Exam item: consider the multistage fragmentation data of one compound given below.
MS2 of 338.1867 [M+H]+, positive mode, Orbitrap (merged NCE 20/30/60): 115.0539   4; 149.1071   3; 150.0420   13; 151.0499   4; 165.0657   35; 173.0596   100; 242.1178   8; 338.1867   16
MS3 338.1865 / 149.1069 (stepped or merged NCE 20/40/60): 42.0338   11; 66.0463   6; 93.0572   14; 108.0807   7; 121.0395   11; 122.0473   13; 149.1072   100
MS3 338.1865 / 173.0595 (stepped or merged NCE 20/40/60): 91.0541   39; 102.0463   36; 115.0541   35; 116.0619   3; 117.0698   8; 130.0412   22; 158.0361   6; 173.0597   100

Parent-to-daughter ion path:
C20H24N3O2+, minus C11H11NO2 gives C9H13N2+
C20H24N3O2+, minus C9H15N3 gives C11H9O2+
Candidate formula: C20H23N3O2. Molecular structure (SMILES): CCc1ccc2occ(C(=O)N3CCCC3c3cn(C)nc3C)c2c1.
